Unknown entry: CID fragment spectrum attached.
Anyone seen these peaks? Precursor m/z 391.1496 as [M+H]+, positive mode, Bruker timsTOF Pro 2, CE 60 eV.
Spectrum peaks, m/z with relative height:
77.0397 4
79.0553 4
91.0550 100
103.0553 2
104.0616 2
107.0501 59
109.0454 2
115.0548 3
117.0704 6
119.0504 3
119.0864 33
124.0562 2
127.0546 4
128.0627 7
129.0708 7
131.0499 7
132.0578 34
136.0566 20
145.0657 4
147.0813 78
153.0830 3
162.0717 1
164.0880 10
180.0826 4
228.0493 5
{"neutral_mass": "390.1413", "formula": "C20H23FN2O3S", "groups": "secondary amine; aniline nitrogen; sulfonamide; benzene ring; aryl fluoride", "smiles": "O=S1(=O)CCCN1c1ccc(CNC2CCCOc3ccccc32)cc1F"}
